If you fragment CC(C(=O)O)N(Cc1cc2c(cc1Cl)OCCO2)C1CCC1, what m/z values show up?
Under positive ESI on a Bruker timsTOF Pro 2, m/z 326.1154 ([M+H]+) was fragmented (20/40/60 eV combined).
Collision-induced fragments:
<peaks>
183.0215: 100
157.0061: 15
155.0267: 5
91.0551: 5
111.0004: 5
165.0109: 3
138.9951: 2
75.0240: 2
</peaks>
